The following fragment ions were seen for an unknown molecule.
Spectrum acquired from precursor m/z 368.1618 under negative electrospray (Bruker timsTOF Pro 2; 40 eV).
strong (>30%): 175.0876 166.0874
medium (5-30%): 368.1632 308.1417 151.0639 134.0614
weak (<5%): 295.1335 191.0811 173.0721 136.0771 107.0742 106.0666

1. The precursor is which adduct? [M-H]-
2. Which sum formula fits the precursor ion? C20H22N3O4-
3. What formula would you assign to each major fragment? 175.0876 C10H11N2O-; 166.0874 C9H12NO2-; 151.0639 C8H9NO2-
4. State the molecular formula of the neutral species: C20H23N3O4
5. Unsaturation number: 11
6. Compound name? methyl 2-ethyl-4-methyl-5-{[4-(2-oxopyrrolidin-1-yl)phenyl]carbamoyl}-1H-pyrrole-3-carboxylate
7. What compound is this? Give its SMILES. CCc1[nH]c(C(=O)Nc2ccc(N3CCCC3=O)cc2)c(C)c1C(=O)OC
